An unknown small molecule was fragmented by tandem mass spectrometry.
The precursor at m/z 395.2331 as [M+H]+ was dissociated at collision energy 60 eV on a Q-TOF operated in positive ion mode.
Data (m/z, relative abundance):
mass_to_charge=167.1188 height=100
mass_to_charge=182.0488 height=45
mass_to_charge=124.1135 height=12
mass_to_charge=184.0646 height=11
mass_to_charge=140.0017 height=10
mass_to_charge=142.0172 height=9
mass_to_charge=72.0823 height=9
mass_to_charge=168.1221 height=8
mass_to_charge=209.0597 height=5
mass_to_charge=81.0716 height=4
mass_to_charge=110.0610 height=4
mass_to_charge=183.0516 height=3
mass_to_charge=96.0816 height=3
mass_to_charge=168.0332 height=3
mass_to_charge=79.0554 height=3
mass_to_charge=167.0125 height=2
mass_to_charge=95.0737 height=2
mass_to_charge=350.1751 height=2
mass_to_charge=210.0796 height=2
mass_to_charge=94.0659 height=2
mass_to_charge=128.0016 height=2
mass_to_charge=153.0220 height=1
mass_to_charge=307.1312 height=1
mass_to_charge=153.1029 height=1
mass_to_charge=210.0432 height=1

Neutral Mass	394.2248
Precursor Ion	C19H32ClN6O+
Fragments	209.0597 C9H10ClN4+; 184.0646 C8H11ClN3+; 182.0488 C8H9ClN3+; 167.1188 C9H15N2O+; 142.0172 C5H5ClN3+; 140.0017 C5H3ClN3+; 124.1135 C8H14N+; 72.0823 C4H10N+
Formula	C19H31ClN6O
Smiles	CN(C)CCN1CCC(CNC(=O)c2nc(N3CCCC3)ncc2Cl)CC1
